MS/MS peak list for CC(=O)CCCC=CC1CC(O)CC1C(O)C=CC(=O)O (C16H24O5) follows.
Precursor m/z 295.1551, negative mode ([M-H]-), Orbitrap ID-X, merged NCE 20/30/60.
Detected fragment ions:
**big peaks (> 30 %)** 57.0343 233.1540 295.1534
**mid-size peaks (5–30 %)** 41.0030 43.0187 83.0501 95.0501 101.0244 177.1283 251.1643
**small peaks (≤ 5 %)** 67.0552 193.1230
